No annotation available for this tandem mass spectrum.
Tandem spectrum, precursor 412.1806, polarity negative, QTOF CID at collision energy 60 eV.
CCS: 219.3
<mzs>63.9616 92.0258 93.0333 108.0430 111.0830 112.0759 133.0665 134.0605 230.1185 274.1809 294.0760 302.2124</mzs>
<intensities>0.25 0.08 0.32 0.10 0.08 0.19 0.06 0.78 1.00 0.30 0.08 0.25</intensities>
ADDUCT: [M+HCOO]-
FORMULA: C19H29NO4S
SMILES: CC(C)COc1ccc(C(C)(C)NC(=O)C2CCS(=O)(=O)CC2)cc1
